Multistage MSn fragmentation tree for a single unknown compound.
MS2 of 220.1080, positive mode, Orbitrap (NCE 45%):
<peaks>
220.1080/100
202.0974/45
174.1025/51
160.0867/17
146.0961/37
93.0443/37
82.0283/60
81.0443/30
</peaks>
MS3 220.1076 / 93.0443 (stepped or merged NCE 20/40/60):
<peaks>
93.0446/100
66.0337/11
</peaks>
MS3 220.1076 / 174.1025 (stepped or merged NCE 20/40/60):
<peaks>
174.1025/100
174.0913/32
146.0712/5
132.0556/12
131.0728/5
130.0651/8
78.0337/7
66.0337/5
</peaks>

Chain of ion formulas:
C11H14N3O2+, minus C6H9NO2 gives C5H5N2+
C11H14N3O2+, minus CH2O2 gives C10H12N3+
adduct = [M+H]+
formula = C11H13N3O2
smiles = Cc1ccc(C)n1-c1c(C(=O)O)cnn1C
